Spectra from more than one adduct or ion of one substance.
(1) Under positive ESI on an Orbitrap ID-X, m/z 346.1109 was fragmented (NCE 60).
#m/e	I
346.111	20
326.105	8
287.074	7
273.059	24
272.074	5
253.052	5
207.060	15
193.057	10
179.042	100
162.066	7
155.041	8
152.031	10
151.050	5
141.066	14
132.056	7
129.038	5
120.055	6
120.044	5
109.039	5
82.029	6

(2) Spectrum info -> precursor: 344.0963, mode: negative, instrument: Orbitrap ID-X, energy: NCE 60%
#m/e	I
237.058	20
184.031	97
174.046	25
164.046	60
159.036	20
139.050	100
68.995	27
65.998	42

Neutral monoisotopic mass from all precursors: 345.1036 from 346.1109 as [M+H]+; 345.1036 from 344.0963 as [M-H]-.
1. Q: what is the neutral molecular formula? C16H13F2N5O2
2. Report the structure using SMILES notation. COC(=O)c1cnn(-c2cc(Nc3c(F)cccc3F)ncn2)c1C
